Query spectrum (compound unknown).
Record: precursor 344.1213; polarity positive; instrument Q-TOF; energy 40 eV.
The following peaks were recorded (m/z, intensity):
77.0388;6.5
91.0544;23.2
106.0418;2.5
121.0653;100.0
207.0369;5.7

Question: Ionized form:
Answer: [M+H]+
Question: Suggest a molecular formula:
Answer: C18H15F2N3O2
Question: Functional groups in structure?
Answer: amide, methoxy, benzene ring, pyrazole, aryl fluoride
Question: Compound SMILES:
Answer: COc1cccc(CNC(=O)c2ccn(-c3c(F)cccc3F)n2)c1
